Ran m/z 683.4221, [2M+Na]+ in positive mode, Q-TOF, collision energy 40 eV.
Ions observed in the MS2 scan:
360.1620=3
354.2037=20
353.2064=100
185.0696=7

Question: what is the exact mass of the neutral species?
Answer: 330.2168
Question: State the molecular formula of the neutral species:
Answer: C17H26N6O
Question: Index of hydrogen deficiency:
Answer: 8
Question: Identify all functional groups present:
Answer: amide, piperidine, pyrazole
Question: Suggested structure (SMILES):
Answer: n1c(C)c(C(=O)N2CCCCC2c2n[nH]c(C(C)C)n2)c(C)n1C
